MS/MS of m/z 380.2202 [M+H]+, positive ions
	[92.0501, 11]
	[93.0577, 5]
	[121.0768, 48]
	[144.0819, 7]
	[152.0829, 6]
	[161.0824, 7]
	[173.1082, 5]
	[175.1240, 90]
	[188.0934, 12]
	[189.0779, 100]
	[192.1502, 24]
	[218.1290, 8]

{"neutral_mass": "379.2121", "formula": "C20H25N7O", "smiles": "Cc1cc(C)n2nc(CC(=O)NC3CCN(Cc4ccccn4)CC3)nc2n1", "instrument": "Bruker timsTOF Pro 2", "collision_energy": "40 eV", "ccs": "197.0"}
